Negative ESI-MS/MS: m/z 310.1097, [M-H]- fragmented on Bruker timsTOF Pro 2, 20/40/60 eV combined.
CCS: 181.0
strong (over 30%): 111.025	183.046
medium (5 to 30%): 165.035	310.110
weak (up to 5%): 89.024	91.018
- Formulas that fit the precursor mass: C15H18FNO5 (+0.2 ppm), C13H20F3NO2S (+0.9 ppm), C9H19FN5O4P (+3.6 ppm), C15H21NO4S (-6.9 ppm); 40 CHNOPSFCl formulas within 10 ppm
- Molecular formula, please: C15H18FNO5
- What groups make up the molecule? carboxylic acid; amide; benzene ring; morpholine; aryl fluoride
- Any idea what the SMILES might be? CC(Oc1cccc(F)c1)C(=O)N1CCOC(CC(=O)O)C1
